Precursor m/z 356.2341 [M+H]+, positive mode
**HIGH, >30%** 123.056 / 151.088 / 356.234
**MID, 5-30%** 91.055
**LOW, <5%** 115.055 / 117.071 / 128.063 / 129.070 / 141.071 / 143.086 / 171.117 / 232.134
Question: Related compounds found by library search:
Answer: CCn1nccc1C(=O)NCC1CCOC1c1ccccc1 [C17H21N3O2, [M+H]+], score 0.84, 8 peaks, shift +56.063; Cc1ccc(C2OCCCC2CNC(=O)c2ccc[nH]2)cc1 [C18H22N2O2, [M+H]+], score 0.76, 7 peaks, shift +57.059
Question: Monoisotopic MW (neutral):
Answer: 355.2260
Question: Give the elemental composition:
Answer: C21H29N3O2
Question: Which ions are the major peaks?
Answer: 151.088 C8H11N2O+; 143.086 C11H11+; 129.070 C10H9+; 123.056 C6H7N2O+; 91.055 C7H7+
Question: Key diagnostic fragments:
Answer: 91.055 = benzyl/tropylium
Question: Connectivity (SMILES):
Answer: CCn1nc(C)c(C(=O)N2CCC(CO)(Cc3ccccc3)CC2)c1C
Question: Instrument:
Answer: Bruker timsTOF Pro 2
Question: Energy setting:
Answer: stepped 20/40/60 eV
Question: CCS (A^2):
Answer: 189.1
